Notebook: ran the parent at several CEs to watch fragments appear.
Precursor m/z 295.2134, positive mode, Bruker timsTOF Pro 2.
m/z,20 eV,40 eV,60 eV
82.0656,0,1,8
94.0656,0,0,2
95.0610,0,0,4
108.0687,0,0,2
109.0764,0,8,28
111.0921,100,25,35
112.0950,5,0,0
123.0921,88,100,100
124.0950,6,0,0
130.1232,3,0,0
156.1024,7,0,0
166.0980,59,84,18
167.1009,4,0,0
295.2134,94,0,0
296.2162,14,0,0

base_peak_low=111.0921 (C6H11N2+); base_peak_high=123.0921 (C7H11N2+)
adduct	[M+H]+
fragments	166.0980 C8H12N3O+, 123.0921 C7H11N2+, 111.0921 C6H11N2+, 109.0764 C6H9N2+
formula	C15H26N4O2
smiles	CCCC1CN(C(=O)NCc2c(C)nn(C)c2C)CCO1
